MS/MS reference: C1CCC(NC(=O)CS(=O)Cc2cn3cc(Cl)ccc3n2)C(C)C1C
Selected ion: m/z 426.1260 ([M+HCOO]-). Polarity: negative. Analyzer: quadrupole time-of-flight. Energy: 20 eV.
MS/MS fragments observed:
m/e, I, assignment
168.139, 14, C10H18NO-
208.994, 22, C9H6ClN2S-
210.974, 100, C8H4ClN2OS-
252.045, 7, 
330.137, 5, 
362.110, 6, C18H21ClN3OS-
380.120, 15, C18H23ClN3O2S-
390.058, 13, 
